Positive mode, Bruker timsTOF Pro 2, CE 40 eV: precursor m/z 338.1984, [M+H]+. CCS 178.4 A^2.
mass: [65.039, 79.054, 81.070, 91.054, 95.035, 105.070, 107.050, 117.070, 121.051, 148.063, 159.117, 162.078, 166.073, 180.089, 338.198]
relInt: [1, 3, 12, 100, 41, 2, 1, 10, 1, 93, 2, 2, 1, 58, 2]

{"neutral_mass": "337.1903", "candidate_formulas": "C11H25ClFN9 (+1.7 ppm), C19H23N5O (+2.6 ppm), C18H28ClN3O (-2.9 ppm), C16H27N5OS (-7.4 ppm), C17H33Cl2NO (-8.3 ppm); 22 CHNOPSFCl formulas within 10 ppm", "formula": "C19H23N5O", "smiles": "COCc1cc(NCC2(c3ccccc3)CCCC2)n2ncnc2n1", "name": "5-(methoxymethyl)-N-[(1-phenylcyclopentyl)methyl]-[1,2,4]triazolo[1,5-a]pyrimidin-7-amine"}
